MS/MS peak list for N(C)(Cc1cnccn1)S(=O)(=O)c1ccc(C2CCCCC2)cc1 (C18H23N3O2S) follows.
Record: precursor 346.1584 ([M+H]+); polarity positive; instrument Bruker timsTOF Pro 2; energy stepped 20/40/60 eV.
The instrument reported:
mz,intensity,formula
346.1591,999,C18H24N3O2S+
91.0547,516,C7H7+
159.1173,261,C12H15+
187.1235,217,
223.0792,196,C12H15O2S+
122.0717,189,C6H8N3+
117.0703,137,C9H9+
93.0453,111,C5H5N2+
105.0703,92,C8H9+
186.0336,80,
131.0860,74,C10H11+
94.0526,72,C5H6N2+
